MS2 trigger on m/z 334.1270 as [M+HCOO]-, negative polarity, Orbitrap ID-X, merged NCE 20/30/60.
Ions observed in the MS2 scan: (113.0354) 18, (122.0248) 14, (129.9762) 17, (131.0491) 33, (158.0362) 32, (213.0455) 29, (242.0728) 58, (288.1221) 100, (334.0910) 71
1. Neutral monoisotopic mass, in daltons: 289.1287
2. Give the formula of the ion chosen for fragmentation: C13H16N7O4-
3. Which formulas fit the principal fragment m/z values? 288.1221 C12H14N7O2-, 113.0354 C4H5N2O2-
4. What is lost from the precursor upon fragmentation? CH2O2 (formic acid from the adduct) to 288.1221
5. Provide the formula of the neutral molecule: C12H15N7O2
6. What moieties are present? amide; primary amine; benzene ring
7. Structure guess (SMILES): Cn1nnnc1-c1cccc(NC(=O)CNC(=O)CN)c1
